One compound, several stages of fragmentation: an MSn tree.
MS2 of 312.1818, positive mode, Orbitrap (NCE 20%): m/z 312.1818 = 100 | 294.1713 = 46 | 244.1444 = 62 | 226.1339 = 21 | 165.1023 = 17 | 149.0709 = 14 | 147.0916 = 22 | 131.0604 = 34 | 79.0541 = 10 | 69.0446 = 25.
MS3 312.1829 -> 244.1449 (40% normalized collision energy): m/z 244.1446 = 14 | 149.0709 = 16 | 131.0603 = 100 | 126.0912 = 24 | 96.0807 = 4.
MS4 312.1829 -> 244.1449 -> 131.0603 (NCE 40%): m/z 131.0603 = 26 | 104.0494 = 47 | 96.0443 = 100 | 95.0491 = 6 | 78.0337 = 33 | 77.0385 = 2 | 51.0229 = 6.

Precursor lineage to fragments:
C17H22N5O+ -(C3H4N2)-> C14H18N3O+ -(C6H11NO)-> C8H7N2+
ADDUCT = [M+H]+
FORMULA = C17H21N5O
SMILES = OC1CC(Cn2cccn2)CC1NCc1cc2ccccn2n1
